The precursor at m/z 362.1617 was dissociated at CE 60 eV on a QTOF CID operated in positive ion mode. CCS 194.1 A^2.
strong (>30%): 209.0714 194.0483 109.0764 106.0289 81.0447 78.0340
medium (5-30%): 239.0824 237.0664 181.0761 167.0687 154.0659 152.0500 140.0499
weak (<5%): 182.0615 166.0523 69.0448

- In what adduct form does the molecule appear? [M+H]+
- Elemental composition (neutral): C20H19N5O2
- Compound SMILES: C(CCn1cccn1)NC(=O)c1cc(-c2ccccc2)nc2onc(C)c12
- Exam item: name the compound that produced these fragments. 3-methyl-6-phenyl-N-[3-(1H-pyrazol-1-yl)propyl]-[1,2]oxazolo[5,4-b]pyridine-4-carboxamide
